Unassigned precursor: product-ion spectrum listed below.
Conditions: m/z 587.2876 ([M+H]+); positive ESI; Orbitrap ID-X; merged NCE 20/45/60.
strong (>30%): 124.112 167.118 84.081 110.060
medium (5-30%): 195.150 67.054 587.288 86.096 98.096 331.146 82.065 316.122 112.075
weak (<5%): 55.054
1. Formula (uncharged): C33H38N4O6
2. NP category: Alkaloids; Tryptophan alkaloids
3. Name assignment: irinotecan
4. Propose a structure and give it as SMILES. CCc1c2c(nc3ccc(OC(=O)N4CCC(N5CCCCC5)CC4)cc13)-c1cc3c(c(=O)n1C2)COC(=O)C3(O)CC
5. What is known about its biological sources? Taiwanofungus camphoratus, Glycyrrhiza glabra
